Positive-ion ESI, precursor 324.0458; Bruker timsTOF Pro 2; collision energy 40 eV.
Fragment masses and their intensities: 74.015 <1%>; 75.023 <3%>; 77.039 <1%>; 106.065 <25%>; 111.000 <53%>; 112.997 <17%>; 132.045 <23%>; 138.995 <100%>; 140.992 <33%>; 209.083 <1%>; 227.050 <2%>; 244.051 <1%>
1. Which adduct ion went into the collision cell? [M+H]+
2. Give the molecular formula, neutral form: C15H14ClNO3S
3. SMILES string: CS(=O)(=O)Cc1ccccc1NC(=O)c1cccc(Cl)c1
